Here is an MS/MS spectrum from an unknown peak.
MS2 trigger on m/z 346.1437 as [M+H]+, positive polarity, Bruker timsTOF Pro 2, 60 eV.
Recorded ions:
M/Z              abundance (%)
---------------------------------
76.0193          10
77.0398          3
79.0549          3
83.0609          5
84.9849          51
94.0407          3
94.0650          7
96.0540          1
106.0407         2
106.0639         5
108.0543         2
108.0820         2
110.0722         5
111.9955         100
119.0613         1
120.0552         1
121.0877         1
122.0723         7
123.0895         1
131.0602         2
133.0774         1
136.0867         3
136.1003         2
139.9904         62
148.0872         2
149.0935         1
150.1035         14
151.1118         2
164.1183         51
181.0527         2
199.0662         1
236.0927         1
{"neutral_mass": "345.1356", "precursor_ion": "C17H21ClN5O+", "fragments": "164.1183 C9H14N3+; 150.1035 C8H12N3+; 139.9904 C6H3ClNO+; 111.9955 C5H3ClN+; 110.0722 C5H8N3+; 106.0639 C7H8N+; 83.0609 C4H7N2+; 76.0193 C5H2N+", "formula": "C17H20ClN5O", "rdbe": "10", "groups": "amide; pyridine; piperazine; pyrazole; aryl chloride", "smiles": "CC1(c2cc(N3CCN(C(=O)c4ccncc4Cl)CC3)[nH]n2)CC1", "name": "1-(3-chloropyridine-4-carbonyl)-4-[3-(1-methylcyclopropyl)-1H-pyrazol-5-yl]piperazine"}
